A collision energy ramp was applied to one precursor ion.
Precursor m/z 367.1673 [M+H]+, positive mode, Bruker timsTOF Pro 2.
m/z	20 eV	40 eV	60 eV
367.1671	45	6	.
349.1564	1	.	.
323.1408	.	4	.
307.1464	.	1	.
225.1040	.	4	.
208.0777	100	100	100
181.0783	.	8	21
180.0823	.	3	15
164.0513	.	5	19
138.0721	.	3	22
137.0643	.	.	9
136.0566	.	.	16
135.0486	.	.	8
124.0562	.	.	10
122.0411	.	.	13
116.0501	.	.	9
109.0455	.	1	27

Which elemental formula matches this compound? C18H23FN2O5. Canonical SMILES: O=C(O)CC1(NC(=O)c2ccc(N3CCOCC3)c(F)c2)CCOCC1.
